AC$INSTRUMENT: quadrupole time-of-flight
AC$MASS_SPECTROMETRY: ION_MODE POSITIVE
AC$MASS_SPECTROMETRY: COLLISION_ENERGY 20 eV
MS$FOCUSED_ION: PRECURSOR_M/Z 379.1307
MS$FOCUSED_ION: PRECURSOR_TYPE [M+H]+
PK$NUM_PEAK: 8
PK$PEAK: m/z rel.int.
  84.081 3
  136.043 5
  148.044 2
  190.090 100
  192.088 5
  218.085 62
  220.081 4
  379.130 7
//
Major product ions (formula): 218.085 C9H16NO3S+, 190.090 C8H16NO2S+, 136.043 C4H10NO2S+. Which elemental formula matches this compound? C16H21F3N2O3S. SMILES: CCCS(=O)(=O)N1CCCC(C(=O)Nc2cccc(C(F)(F)F)c2)C1.
